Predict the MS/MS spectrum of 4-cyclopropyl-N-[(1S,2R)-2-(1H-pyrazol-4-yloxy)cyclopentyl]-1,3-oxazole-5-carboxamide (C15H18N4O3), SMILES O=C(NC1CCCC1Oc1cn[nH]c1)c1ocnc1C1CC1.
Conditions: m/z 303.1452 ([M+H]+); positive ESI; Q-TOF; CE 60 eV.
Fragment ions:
Abundant, above 30% of base peak: 80.050 [C5H6N+] 108.045 [C6H6NO+]
Less abundant, 5-30%: 78.034 [C5H4N+] 81.034 [C5H5O+] 85.040 [C3H5N2O+] 109.029 [C6H5O2+] 136.040 [C7H6NO2+]
Low abundance, below 5%: 91.054 103.055 119.025 [C6H3N2O+] 135.091 [C8H11N2+] 137.035 [C6H5N2O2+]
